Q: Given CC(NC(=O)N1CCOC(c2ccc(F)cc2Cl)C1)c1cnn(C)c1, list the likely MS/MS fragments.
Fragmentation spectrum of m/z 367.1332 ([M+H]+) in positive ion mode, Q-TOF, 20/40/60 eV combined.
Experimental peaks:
70.0294; 72 C3H4NO+ | 82.0657; 30 | 83.0610; 224 C4H7N2+ | 109.0765; 1000 C6H9N2+ | 152.0824; 342 C7H10N3O+ | 216.0593; 135 C10H12ClFNO+ | 242.0383; 104 C11H10ClFNO2+ | 259.0652; 87 C11H13ClFN2O2+ | 285.0806; 92 C13H15ClFN2O2+ | 367.1341; 417 C17H21ClFN4O2+
CCS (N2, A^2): 190.2
